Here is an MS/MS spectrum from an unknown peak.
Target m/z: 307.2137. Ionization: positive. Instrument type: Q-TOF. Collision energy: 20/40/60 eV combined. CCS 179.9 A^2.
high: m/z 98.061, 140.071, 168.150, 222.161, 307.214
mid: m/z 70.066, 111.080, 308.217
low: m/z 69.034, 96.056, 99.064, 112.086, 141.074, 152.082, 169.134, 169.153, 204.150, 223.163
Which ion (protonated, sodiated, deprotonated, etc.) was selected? [M+H]+
Proposed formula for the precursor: C16H27N4O2+
Note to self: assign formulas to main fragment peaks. 222.161 C12H20N3O+; 168.150 C9H18N3+; 140.071 C7H10NO2+; 98.061 C5H8NO+; 70.066 C4H8N+
Give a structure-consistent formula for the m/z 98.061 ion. C5H8NO+
Can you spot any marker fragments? 70.066 = pyrrolinium (proline/pyrrolidine immonium)
Predicted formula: C16H26N4O2
Compute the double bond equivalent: 6
Substructure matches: amide; lactam; pyrazole
What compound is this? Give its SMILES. Cn1nc(CC(C)(C)C)cc1NC(=O)CCN1CCCC1=O
